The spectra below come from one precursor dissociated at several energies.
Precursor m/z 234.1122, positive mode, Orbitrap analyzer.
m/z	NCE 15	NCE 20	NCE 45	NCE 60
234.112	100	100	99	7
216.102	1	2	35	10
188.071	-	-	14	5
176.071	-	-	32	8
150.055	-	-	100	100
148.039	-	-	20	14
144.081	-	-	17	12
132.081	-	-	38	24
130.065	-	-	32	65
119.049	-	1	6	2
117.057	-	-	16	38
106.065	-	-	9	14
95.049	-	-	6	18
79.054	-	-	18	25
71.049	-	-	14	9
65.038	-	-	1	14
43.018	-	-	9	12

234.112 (C13H16NO3+) dominates at low energy and 150.055 (C8H8NO2+) at high energy.
What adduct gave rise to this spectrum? [M+H]+
Fragment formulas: 216.102 C13H14NO2+; 188.071 C11H10NO2+; 176.071 C10H10NO2+; 150.055 C8H8NO2+; 148.039 C8H6NO2+; 144.081 C10H10N+; 132.081 C9H10N+; 130.065 C9H8N+
Elemental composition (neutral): C13H15NO3
Structure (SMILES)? C(=O)(O)c1ccc(N2CC3CCC(C2)O3)cc1
